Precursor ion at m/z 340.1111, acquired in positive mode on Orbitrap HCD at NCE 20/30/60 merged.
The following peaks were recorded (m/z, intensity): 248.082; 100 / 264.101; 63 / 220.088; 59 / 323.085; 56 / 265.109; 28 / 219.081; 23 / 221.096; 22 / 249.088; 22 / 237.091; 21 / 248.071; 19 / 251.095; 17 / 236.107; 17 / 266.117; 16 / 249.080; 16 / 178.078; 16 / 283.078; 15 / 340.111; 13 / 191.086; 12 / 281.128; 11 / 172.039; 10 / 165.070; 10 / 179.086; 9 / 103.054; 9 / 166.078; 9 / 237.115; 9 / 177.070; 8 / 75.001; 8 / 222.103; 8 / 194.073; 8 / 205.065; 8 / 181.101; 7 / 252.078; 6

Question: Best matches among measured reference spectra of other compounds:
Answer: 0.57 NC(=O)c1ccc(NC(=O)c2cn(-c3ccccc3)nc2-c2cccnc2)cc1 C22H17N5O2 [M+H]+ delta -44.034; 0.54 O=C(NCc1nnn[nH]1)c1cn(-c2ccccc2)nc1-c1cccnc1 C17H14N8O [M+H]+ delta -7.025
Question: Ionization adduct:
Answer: [M+H]+
Question: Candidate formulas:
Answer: C18H17N3O2S (-1.0 ppm), C7H17ClF3N7O3 (+1.4 ppm), C15H15F2N3O4 (+2.2 ppm), C11H14FN9OS (+3.6 ppm), C19H18NO3P (+4.1 ppm); 36 CHNOPSFCl formulas within 5 ppm
Question: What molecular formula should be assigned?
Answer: C18H17N3O2S
Question: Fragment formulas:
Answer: 323.085 C18H15N2O2S+; 265.109 C17H15NO2+; 264.101 C17H14NO2+; 248.071 C16H10NO2+; 237.091 C16H13O2+; 221.096 C16H13O+; 220.088 C16H12O+; 219.081 C16H11O+
Question: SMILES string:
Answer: COc1cc2c(-c3ccccc3)c(C)oc2cc1C=NNC(N)=S
